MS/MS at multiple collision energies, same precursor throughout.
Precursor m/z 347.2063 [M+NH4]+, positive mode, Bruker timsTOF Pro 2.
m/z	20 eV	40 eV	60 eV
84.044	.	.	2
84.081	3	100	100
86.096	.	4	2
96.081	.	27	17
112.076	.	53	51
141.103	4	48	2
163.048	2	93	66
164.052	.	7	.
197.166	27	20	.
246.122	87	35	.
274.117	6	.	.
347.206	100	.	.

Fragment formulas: 197.166 C11H21N2O+; 141.103 C7H13N2O+; 112.076 C6H10NO+; 96.081 C6H10N+; 84.081 C5H10N+. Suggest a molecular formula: C18H23N3O3. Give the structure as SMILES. O=C(CN1CCOCC1)N1c2ccccc2NC(=O)C12CCCC2.
